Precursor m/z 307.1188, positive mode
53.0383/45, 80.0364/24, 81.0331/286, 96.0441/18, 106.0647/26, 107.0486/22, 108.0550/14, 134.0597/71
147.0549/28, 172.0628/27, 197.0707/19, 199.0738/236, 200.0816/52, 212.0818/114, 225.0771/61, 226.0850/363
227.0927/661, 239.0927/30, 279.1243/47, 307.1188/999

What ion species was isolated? [M+H]+. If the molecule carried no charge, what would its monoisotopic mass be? 306.1117. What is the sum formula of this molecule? C17H14N4O2. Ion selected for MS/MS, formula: C17H15N4O2+. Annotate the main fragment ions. 227.0927 C12H11N4O+, 212.0818 C12H10N3O+, 81.0331 C5H5O+. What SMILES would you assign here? Oc1ccc(-c2cnc3ccc(NCc4ccco4)nn23)cc1. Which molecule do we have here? IRAK inhibitor 2. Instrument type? Orbitrap ID-X. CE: NCE 20/45/60 merged.
